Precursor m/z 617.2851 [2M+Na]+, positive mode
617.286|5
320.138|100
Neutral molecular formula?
C17H19N3O2
Best-matching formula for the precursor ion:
C34H38N6NaO4+
MS2 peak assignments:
320.138 C17H19N3NaO2+
What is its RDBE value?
10
MS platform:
Bruker timsTOF Pro 2
Energy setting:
20/40/60 eV combined
CCS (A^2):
236.7
